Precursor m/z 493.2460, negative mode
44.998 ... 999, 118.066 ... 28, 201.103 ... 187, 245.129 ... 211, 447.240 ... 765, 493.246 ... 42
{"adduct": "[M+HCOO]-", "candidate_formulas": "C19H32N10OS (-0.7 ppm), C26H32N4O3 (+0.8 ppm), C22H36F3N2O2P (+2.6 ppm), C18H36F4N4O2S (-3.8 ppm); 59 CHNOPSFCl formulas within 5 ppm", "formula": "C26H32N4O3", "fragments": "447.240 C26H31N4O3-, 245.129 C14H17N2O2-, 201.103 C12H13N2O-", "smiles": "CC(NC(=O)N1CC(c2ccccc2)C2COCCC21)c1ccc(NC(=O)NC2CC2)cc1", "instrument": "Orbitrap ID-X", "collision_energy": "NCE 15"}
